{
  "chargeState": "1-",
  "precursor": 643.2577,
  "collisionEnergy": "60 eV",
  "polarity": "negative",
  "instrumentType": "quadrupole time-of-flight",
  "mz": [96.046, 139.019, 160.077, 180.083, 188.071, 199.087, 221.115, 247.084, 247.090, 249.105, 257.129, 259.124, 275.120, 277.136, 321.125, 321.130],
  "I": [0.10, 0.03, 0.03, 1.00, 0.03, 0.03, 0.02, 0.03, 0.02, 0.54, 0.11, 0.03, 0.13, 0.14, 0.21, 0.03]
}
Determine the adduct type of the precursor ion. [2M-H]-. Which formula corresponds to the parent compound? C16H19FN2O4. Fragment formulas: 321.125 C16H18FN2O4-, 277.136 C15H18FN2O2-, 275.120 C15H16FN2O2-, 249.105 C13H14FN2O2-, 180.083 C10H11FNO-. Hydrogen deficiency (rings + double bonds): 8. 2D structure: O=C(O)C1CCCN1C(=O)c1ccc(N2CCOCC2)c(F)c1. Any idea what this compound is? (2R)-1-[3-fluoro-4-(morpholin-4-yl)benzoyl]pyrrolidine-2-carboxylic acid.
